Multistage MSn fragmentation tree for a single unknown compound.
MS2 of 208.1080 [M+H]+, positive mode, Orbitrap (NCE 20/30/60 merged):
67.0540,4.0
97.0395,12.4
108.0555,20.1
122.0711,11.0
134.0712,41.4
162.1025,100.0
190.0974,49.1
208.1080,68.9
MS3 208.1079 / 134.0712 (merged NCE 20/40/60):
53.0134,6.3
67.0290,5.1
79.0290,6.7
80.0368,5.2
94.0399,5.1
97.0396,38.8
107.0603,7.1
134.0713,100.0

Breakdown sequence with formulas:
C10H14N3O2+, minus C3H6O2 gives C7H8N3+
State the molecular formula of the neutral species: C10H13N3O2. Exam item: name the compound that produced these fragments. 1-(pyrimidin-2-yl)piperidine-3-carboxylic acid. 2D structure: O=C(O)C1CCCN(c2ncccn2)C1.
